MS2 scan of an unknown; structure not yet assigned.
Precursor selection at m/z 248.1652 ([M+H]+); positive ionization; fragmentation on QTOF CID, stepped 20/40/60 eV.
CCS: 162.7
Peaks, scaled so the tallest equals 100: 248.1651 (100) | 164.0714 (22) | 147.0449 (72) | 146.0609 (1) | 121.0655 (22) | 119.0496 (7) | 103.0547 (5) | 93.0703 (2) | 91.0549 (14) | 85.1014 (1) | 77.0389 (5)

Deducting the [M+H]+ adduct from the precursor gives 248.1652 - 1.0073 = 247.1579 Da.
5 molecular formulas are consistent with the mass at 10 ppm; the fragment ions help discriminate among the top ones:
C8H21N7S 0.0 ppm, 2%
C15H21NO2 +2.8 ppm, 100%
C8H18FN7O +9.1 ppm, 3%
Peak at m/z 147.0449: consistent with C9H7O2+ from C15H21NO2, impossible for C8H18FN7O.
Top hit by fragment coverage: C15H21NO2 [+2.8 ppm, RDBE 6]
Key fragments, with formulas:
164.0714 C9H10NO2+, loss of C6H12
147.0449 C9H7O2+, loss of C6H15N
121.0655 C8H9O+, loss of C7H13NO
119.0496 C8H7O+, loss of C7H15NO
91.0549 C7H7+, loss of C8H15NO2; benzyl/tropylium
Identified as N-(2-ethylbutyl)-2,3-dihydro-1-benzofuran-5-carboxamide (C15H21NO2); SMILES: CCC(CC)CNC(=O)c1ccc2c(c1)CCO2
